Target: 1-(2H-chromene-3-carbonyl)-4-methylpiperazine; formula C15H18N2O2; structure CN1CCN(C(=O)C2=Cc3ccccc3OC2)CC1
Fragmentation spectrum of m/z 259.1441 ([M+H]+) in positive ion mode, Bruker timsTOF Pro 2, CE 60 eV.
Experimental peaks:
x=115.055 y=100
x=77.039 y=92
x=131.050 y=62
x=103.054 y=40
x=89.039 y=33
x=102.047 y=10
x=105.034 y=9
Ion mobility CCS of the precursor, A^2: 166.7
